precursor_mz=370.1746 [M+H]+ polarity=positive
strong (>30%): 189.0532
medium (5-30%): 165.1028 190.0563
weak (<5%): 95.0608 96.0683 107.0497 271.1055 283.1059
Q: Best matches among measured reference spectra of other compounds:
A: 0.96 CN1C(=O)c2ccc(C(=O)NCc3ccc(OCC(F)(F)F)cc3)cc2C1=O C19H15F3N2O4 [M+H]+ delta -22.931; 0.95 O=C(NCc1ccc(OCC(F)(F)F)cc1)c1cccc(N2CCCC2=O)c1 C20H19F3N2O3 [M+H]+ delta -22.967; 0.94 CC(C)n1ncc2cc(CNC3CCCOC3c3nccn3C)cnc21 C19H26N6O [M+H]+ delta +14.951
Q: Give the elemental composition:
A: C18H22F3N3O2
Q: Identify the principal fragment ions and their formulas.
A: 189.0532 C9H8F3O+
Q: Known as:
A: (2S,3S)-2-(1-methyl-1H-imidazol-2-yl)-N-{[4-(2,2,2-trifluoroethoxy)phenyl]methyl}oxan-3-amine
Q: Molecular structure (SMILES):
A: Cn1ccnc1C1OCCCC1NCc1ccc(OCC(F)(F)F)cc1
Q: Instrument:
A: Bruker timsTOF Pro 2
Q: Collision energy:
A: 40 eV
Q: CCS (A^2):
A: 181.1
